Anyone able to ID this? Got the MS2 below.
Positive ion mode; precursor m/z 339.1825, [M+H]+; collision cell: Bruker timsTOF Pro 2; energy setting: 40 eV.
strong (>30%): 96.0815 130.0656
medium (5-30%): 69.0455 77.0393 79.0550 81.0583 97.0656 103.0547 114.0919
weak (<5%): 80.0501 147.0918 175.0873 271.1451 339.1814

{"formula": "C19H22N4O2", "smiles": "N#CCc1ccccc1CC(=O)NC1CC(Cn2ccnc2)CC1O"}
